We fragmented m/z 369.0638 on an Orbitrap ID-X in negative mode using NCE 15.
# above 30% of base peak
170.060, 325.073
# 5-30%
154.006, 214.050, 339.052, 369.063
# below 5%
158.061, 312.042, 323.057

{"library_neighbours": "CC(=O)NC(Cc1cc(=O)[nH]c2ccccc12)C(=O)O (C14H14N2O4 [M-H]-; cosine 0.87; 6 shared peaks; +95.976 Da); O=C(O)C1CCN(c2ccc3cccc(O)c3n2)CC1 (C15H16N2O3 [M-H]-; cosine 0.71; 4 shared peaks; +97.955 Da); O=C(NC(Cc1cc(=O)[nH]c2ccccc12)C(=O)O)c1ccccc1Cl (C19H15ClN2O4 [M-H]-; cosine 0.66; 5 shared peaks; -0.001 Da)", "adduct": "[M-H]-", "candidate_formulas": "C11H18F4O7S (+0.4 ppm), C16H17F2N2O2PS (-1.5 ppm), C19H15ClN2O4 (-2.6 ppm), C11H17Cl2FN6O3 (-3.4 ppm); 80 CHNOPSFCl formulas within 5 ppm", "formula": "C19H15ClN2O4", "rdbe": "13", "groups": "carboxylic acid, amide, benzene ring, pyridine, aryl chloride", "smiles": "c1cc(Cl)ccc1C(=O)NC(Cc1cc(=O)[nH]c2ccccc12)C(=O)O", "name": "rebamipide"}
